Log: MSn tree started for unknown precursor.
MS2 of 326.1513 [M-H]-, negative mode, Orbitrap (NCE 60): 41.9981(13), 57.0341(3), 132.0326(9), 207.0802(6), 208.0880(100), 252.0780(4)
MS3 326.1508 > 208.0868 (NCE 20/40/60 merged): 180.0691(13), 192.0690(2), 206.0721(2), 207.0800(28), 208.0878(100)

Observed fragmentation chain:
C18H20N3O3- -(C5H10O3)-> C13H10N3-
Question: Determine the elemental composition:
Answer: C18H21N3O3
Question: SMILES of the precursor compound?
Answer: CC(C)(C)OC(=O)Nc1ccccc1NC(=O)c1ccc(N)cc1
